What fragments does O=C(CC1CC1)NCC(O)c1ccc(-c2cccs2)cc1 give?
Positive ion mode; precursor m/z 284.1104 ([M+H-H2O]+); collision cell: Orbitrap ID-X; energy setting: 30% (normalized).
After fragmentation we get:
mz = { 202.0681,185.0415,200.0524,55.0539,228.0476,242.0995 };
intensity = { 100,23,22,15,12,3 };
